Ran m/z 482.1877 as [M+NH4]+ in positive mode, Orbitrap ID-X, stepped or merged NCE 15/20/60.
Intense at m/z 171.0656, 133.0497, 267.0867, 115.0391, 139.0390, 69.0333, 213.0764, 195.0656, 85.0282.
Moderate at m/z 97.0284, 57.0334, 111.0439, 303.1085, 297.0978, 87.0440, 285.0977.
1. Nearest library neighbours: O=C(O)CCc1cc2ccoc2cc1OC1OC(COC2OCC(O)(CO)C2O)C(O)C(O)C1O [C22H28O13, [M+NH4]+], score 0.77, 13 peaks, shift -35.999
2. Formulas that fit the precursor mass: C27H23F3N2S (+1.0 ppm), C19H28O13 (+1.9 ppm), C19H27F3N4O2S2 (+2.4 ppm); 149 CHNOPSFCl formulas within 5 ppm
3. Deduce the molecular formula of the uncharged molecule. C19H28O13
4. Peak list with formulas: 267.0867 C13H15O6+, 213.0764 C10H13O5+, 195.0656 C10H11O4+, 171.0656 C8H11O4+, 139.0390 C7H7O3+, 133.0497 C5H9O4+, 115.0391 C5H7O3+, 69.0333 C4H5O+
5. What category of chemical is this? Organic oxygen compounds > Organooxygen compounds > Carbohydrates and carbohydrate conjugates
6. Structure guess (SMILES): COc1cc(OC2OC(COC3OCC(O)(CO)C3O)C(O)C(O)C2O)cc(OC)c1O
